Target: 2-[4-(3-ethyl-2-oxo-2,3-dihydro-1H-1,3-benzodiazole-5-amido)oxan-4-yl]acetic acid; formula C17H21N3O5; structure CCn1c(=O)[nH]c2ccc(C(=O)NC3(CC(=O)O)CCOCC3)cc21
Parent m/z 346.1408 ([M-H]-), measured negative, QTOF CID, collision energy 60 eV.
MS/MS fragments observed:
below 5%: [131.061 [C8H7N2-],174.080,175.039]
5-30%: [159.056 [C9H7N2O-],160.064,176.046 [C8H6N3O2-],187.088,256.110 [C14H14N3O2-]]
above 30% of base peak: [132.032 [C7H4N2O-],133.040 [C7H5N2O-],161.072 [C9H9N2O-]]
CCS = 186.5
